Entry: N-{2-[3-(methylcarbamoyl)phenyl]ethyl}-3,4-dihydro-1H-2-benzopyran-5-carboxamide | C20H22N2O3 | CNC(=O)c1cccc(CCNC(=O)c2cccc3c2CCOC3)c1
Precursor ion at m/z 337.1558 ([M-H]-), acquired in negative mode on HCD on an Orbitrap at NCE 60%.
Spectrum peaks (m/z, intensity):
131.038|999 146.061|389 61.988|314 158.062|168 41.998|149 161.049|144 148.077|74
